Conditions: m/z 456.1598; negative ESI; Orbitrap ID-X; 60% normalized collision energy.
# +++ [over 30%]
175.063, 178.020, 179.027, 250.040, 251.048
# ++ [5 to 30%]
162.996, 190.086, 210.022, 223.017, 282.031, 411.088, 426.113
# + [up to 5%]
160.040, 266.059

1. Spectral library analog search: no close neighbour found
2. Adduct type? [M-H]-
3. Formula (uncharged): C23H27N3O5S
4. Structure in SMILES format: CCOC(=O)c1sc2nc(CN3CCc4cc(OC)c(OC)cc4C3C)[nH]c(=O)c2c1C
